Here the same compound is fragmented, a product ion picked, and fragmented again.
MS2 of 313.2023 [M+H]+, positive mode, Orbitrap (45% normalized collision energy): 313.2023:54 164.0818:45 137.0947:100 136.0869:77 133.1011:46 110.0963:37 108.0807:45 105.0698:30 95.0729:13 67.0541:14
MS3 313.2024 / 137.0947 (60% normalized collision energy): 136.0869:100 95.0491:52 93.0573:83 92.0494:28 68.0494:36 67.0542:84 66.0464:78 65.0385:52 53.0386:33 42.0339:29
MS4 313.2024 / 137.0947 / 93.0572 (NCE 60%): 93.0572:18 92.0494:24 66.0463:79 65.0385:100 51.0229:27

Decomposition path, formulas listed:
C18H25N4O+, minus C11H14NO gives C7H11N3+, minus CH4N2 gives C6H7N+
What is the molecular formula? C18H24N4O
Structure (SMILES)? CCc1ccc(CCNC(=O)C2CCCc3nnn(C)c32)cc1
